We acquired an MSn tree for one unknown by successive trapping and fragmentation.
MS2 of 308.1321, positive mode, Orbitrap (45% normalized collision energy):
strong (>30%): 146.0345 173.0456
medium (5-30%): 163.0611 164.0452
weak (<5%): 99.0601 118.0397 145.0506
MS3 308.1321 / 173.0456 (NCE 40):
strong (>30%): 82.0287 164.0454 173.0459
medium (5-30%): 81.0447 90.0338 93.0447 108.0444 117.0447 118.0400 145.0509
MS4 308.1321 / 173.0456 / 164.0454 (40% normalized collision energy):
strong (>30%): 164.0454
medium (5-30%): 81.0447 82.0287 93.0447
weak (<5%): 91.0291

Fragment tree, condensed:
C14H16F2N5O+, minus C6H11F2N gives C8H5N4O+
{"adduct": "[M+H]+", "formula": "C14H15F2N5O", "smiles": "O=C(NC1CCC(F)(F)CC1)c1cccnc1-n1cncn1"}
